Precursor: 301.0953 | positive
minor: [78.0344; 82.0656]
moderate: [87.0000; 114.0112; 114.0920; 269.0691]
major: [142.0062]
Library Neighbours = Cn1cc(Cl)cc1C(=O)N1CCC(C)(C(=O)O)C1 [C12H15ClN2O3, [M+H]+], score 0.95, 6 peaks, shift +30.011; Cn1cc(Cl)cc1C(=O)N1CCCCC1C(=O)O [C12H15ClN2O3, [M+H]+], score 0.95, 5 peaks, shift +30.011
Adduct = [M+H]+
Formula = C13H17ClN2O4
Name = 1-(4-chloro-1-methyl-1H-pyrrole-2-carbonyl)-2-(methoxymethyl)pyrrolidine-2-carboxylic acid
Smiles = COCC1(C(=O)O)CCCN1C(=O)c1cc(Cl)cn1C
Instrument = Bruker timsTOF Pro 2
Collision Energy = 40 eV
Ccs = 164.2
